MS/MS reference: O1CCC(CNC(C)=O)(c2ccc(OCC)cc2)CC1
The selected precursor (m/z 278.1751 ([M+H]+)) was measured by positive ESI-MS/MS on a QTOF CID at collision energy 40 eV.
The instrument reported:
173.096|26,161.096|6,158.073|17
147.080|27,145.065|52,144.057|17
135.081|20,133.064|9,132.056|13
131.049|14,127.055|25,121.065|6
119.085|6,117.070|16,107.050|100
97.065|25,96.081|7,91.054|8
84.081|15,79.054|5
Collision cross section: 168.1
